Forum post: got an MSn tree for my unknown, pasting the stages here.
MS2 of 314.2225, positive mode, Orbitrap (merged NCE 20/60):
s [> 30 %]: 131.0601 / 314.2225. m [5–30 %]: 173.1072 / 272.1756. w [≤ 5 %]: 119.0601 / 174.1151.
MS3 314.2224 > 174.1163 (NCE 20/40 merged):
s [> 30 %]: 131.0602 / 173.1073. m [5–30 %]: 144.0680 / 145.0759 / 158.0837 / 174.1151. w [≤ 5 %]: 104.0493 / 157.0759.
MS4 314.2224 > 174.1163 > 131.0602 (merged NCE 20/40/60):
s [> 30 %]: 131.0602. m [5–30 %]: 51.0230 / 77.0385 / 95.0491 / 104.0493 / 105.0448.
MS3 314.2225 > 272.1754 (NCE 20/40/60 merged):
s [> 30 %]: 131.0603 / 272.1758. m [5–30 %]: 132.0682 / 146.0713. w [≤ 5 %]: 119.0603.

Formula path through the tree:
C19H28N3O+ -(C8H14NO)-> C11H14N2+ -(C3H7)-> C8H7N2+
C19H28N3O+ -(C3H6)-> C16H22N3O+
Q: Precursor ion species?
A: [M+H]+
Q: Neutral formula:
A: C19H27N3O
Q: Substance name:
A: 3-CYCLOPENTYL-N-[(1-PROPYL-1H-1,3-BENZODIAZOL-5-YL)METHYL]PROPANAMIDE
Q: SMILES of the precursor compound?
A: CCCn1cnc2cc(CNC(=O)CCC3CCCC3)ccc21
